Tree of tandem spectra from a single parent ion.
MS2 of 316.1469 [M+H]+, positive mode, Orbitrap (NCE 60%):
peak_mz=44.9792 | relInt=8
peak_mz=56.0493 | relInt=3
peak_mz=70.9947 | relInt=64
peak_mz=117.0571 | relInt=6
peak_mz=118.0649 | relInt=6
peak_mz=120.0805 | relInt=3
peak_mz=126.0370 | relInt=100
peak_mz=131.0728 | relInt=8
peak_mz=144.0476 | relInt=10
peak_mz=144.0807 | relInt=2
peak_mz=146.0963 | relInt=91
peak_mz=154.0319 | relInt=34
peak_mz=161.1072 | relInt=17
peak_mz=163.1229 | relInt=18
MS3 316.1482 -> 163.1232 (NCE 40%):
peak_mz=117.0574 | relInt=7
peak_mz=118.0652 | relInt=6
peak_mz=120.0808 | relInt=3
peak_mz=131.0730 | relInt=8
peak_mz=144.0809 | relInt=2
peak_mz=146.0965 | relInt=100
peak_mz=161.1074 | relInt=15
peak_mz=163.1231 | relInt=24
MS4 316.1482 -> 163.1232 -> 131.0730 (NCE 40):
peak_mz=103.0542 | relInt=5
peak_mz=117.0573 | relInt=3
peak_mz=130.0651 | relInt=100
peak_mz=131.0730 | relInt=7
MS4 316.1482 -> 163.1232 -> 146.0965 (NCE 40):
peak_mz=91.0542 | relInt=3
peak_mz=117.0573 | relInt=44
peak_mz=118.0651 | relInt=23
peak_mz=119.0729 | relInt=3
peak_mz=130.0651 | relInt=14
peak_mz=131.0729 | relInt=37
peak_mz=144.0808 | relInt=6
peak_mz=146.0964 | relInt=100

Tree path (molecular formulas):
C17H22N3OS+ -(C7H7NOS)-> C10H15N2+ -(CH6N)-> C9H9N+
C17H22N3OS+ -(C7H7NOS)-> C10H15N2+ -(H3N)-> C10H12N+
Q: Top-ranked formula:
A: C17H21N3OS
Q: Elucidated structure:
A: CCc1nc(CC(=O)N2CCC(c3ccccn3)CC2)cs1
